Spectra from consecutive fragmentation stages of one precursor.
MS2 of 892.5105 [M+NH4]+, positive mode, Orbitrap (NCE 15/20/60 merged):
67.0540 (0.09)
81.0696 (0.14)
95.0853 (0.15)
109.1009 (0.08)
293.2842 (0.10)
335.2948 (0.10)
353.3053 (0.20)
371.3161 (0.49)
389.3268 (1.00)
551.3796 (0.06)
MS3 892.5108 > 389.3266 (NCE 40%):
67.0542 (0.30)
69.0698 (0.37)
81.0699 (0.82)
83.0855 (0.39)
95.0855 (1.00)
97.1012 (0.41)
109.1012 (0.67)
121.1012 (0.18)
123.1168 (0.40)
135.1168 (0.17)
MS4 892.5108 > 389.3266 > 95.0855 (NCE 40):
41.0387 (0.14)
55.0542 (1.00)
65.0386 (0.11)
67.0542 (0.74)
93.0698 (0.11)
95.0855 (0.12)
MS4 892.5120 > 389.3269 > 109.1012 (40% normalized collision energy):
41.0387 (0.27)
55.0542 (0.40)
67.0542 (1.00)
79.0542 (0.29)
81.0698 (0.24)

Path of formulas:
C40H78NO20+ -(C18H33NO15)-> C22H45O5+ -(C15H34O5)-> C7H11+
C40H78NO20+ -(C18H33NO15)-> C22H45O5+ -(C14H32O5)-> C8H13+
Question: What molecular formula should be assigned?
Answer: C40H74O20
Question: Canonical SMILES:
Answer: CC(CCCCCC(CCCCCCCCCCCC(CC(=O)O)OC1OC(CO)C(O)C(O)C1O)OC1OC(CO)C(O)C(O)C1O)OC1OC(CO)C(O)C(O)C1O
